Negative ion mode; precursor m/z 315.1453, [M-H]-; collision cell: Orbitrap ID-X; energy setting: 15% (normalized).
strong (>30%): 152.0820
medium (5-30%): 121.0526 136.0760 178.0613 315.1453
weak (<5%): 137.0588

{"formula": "C16H20N4O3", "smiles": "COc1ccc(NC(=O)Nc2c(C)nc(OC)nc2C)c(C)c1"}
